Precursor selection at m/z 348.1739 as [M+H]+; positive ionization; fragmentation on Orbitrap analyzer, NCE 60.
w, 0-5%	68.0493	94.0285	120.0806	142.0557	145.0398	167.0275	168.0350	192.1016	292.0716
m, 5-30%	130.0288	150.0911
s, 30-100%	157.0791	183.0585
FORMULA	C18H25N3O2S
SMILES	CC(C)(C)c1csc(NC(=O)CC2(n3cccc3)CCOCC2)n1
NAME	N-(4-tert-butyl-1,3-thiazol-2-yl)-2-[4-(1H-pyrrol-1-yl)tetrahydro-2H-pyran-4-yl]acetamide
